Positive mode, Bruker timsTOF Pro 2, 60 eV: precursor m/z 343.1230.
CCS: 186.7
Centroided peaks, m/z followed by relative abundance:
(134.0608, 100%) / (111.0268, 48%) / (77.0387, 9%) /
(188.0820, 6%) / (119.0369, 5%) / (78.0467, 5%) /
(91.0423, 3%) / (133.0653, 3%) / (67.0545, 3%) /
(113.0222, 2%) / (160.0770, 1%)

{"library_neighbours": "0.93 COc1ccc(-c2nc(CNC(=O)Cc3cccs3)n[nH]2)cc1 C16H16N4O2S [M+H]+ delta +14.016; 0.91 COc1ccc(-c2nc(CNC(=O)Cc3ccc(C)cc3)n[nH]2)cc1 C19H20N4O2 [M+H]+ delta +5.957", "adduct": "[M+H]+", "candidate_formulas": "C25H14N2 (+0.1 ppm), C17H18N4O2S (+2.0 ppm), C14H22ClF3N2S (+3.8 ppm); 79 CHNOPSFCl formulas within 10 ppm", "formula": "C17H18N4O2S", "fragments": "188.0820 C10H10N3O+, 111.0268 C6H7S+, 78.0467 C6H6+, 77.0387 C6H5+", "smiles": "COc1ccc(-c2nc(CNC(=O)Cc3ccc(C)s3)n[nH]2)cc1", "name": "N-{[5-(4-methoxyphenyl)-1H-1,2,4-triazol-3-yl]methyl}-2-(5-methylthiophen-2-yl)acetamide"}
